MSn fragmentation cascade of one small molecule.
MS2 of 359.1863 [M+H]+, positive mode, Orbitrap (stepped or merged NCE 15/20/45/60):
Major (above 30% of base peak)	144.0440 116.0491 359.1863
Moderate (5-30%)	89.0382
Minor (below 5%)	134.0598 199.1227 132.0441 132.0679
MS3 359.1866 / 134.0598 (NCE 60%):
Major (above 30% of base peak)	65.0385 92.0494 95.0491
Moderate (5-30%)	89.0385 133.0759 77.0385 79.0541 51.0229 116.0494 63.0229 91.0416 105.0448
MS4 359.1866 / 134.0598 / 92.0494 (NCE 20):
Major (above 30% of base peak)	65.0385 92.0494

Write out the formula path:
C22H23N4O+, minus C14H15N3 gives C8H8NO+, minus C2H2O gives C6H6N+
Write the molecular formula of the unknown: C22H22N4O. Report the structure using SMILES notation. Cc1cc(C#N)ccc1C(=O)N1CCC(Cc2nc3ccccc3[nH]2)CC1.
